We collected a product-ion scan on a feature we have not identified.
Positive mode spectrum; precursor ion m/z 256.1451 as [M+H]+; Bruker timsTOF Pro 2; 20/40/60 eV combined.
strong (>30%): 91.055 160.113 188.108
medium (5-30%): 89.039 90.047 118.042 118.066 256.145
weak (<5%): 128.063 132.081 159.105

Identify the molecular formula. C15H17N3O. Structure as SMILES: c1cc(C(=O)N2CCCC2)ccc1Cn1ccnc1.
